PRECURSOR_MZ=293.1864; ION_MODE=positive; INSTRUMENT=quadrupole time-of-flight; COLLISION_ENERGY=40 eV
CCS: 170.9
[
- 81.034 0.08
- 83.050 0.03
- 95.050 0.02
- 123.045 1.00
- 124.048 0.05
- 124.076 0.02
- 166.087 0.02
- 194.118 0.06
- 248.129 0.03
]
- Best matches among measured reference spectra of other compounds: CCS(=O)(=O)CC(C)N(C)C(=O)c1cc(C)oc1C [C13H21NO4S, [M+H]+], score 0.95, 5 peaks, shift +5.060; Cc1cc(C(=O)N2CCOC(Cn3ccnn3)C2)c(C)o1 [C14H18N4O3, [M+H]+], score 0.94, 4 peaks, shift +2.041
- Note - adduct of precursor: [M+H]+
- Calc. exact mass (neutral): 292.1787
- Write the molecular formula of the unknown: C16H24N2O3
- Give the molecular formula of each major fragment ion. 194.118 C11H16NO2+, 123.045 C7H7O2+, 81.034 C5H5O+
- Identify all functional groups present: amide, tertiary amine, piperazine, furan
- Molecular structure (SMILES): c1(C(=O)N2CCN(CC)C3(CCOC3)C2)cc(C)oc1C
